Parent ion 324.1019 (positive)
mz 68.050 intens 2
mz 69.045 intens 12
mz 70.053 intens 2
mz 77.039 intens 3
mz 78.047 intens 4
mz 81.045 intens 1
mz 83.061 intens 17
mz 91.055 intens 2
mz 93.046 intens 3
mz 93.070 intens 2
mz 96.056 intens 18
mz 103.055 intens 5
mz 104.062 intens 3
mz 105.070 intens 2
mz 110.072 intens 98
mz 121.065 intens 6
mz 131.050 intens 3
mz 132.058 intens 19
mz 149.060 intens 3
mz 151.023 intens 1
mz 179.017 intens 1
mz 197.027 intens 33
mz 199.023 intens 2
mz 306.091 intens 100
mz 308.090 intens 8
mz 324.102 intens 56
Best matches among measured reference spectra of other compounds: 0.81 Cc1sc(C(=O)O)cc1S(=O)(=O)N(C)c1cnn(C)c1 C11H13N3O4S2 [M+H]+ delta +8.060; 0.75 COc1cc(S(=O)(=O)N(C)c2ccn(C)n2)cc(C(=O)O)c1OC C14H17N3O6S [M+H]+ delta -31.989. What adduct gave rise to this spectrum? [M+H]+. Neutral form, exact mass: 323.0940. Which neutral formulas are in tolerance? C14H23ClFNS2 (+0.5 ppm), C11H18FN3O5S (-1.5 ppm), C14H17N3O4S (+2.0 ppm), C12H19FNO6P (+3.8 ppm), C10H21F3NO3PS (+4.4 ppm); 65 CHNOPSFCl formulas within 10 ppm. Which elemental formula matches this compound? C14H17N3O4S. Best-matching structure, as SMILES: CCc1ccc(S(=O)(=O)N(C)c2cnn(C)c2)cc1C(=O)O. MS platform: Bruker timsTOF Pro 2. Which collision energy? 20/40/60 eV combined. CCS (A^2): 171.6.
